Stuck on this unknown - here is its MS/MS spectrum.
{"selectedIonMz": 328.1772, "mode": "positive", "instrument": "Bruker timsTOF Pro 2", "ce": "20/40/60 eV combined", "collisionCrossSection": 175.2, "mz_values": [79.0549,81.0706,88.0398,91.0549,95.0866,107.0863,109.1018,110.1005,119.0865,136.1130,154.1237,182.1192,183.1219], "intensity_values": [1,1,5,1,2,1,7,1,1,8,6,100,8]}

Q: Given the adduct [M+H]+, what is the neutral mass? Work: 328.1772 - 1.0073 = 327.1699 Da.
Mass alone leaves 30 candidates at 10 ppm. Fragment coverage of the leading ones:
C17H21N5O2 +1.2 ppm, 99%
C14H22FN5O3 -2.3 ppm, 99%
C12H21F4N5O +5.2 ppm, 99%
C14H27F2NO3S +6.0 ppm, 99%
C14H25N5O2S -9.1 ppm, 99%
Equal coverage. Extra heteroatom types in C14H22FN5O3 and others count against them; C17H21N5O2 stands (+1.2 ppm, RDBE 10).
Peak-by-peak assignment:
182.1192 C10H16NO2+, loss of C7H6N4
154.1237 C9H16NO+, loss of C8H6N4O
136.1130 C9H14N+, loss of C8H8N4O2
109.1018 C8H13+, loss of C9H9N5O2
88.0398 C3H6NO2+, loss of C14H16N4
Product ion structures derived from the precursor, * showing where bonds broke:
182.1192 *CN1C(C(=O)O)CC2CCCCC21
154.1237 *C(=O)C1CC2CCCCC2N1*
136.1130 *CN1C(*)CC2CCCCC21
Thus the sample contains 1-[(1-phenyl-1H-1,2,3,4-tetrazol-5-yl)methyl]-octahydro-1H-indole-2-carboxylic acid (C17H21N5O2), drawn as O=C(O)C1CC2CCCCC2N1Cc1nnnn1-c1ccccc1.
